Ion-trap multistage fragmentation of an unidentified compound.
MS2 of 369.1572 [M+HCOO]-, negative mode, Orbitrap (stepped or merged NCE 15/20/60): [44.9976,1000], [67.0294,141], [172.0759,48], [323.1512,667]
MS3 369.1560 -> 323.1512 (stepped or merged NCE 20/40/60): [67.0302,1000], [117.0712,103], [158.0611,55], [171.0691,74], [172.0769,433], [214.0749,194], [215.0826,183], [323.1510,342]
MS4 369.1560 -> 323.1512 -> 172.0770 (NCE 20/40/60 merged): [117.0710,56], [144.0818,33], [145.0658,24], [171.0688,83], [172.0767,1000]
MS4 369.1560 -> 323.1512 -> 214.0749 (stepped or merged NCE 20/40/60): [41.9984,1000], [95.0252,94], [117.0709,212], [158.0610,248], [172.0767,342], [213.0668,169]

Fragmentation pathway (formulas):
C19H21N4O4- -(CH2O2)-> C18H19N4O2- -(C7H9N3O)-> C11H10NO-
C19H21N4O4- -(CH2O2)-> C18H19N4O2- -(C6H9N2)-> C12H10N2O2-
Formula	C18H20N4O2
Smiles	Cc1ccc(-c2cc(CC(=O)NCCCn3ccnc3)no2)cc1
